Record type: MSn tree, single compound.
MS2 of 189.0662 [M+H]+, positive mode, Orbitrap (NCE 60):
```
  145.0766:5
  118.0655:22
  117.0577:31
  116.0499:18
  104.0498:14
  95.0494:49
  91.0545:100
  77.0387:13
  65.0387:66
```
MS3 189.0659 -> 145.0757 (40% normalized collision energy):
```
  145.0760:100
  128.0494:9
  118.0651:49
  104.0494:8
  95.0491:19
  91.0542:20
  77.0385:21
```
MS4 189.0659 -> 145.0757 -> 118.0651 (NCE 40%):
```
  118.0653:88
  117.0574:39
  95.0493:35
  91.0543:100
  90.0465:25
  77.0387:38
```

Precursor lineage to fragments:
C10H9N2O2+ -(CO2)-> C9H9N2+ -(CHN)-> C8H8N+
1. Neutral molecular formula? C10H8N2O2
2. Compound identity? 4-(1H-Pyrazol-1-yl)benzoic acid
3. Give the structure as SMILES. c1(-n2cccn2)ccc(C(=O)O)cc1
